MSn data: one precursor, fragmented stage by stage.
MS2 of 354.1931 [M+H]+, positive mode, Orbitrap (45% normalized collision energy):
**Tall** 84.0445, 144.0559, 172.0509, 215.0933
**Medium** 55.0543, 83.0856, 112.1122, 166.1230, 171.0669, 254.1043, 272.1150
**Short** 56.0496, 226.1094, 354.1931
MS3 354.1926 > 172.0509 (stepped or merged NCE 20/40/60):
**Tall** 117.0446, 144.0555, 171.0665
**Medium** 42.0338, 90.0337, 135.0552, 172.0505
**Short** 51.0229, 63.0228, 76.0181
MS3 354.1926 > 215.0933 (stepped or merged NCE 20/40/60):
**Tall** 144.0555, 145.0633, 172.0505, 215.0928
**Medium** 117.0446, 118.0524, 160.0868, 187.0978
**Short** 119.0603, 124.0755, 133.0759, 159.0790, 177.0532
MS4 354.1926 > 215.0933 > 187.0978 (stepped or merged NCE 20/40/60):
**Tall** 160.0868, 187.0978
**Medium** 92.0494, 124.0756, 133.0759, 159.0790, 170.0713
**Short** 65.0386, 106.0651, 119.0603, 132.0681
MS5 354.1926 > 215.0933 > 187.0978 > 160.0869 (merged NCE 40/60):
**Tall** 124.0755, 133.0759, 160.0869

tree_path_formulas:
C19H24N5O2+ -(C10H18N2O)-> C9H6N3O+
C19H24N5O2+ -(C8H13NO)-> C11H11N4O+ -(CO)-> C10H11N4+ -(CHN)-> C9H10N3+
Formula	C19H23N5O2
Smiles	O=C(NC1CCN(C2CCCCC2)C1=O)c1ccnc(-c2ncc[nH]2)c1
